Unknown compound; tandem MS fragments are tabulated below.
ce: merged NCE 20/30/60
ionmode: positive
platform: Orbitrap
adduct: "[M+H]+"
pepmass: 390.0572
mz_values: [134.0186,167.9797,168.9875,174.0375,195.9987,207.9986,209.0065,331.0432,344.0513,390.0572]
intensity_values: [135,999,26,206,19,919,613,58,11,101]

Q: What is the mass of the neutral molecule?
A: 389.0489
Q: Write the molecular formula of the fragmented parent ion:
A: C19H17ClNO4S+
Q: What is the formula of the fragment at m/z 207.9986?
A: C10H7ClNS+
Q: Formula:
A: C19H16ClNO4S
Q: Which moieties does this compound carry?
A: carboxylic acid; benzene ring; thiazole; aryl chloride
Q: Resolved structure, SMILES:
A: Cc1cc(OCc2nc(-c3ccccc3Cl)cs2)ccc1OCC(=O)O
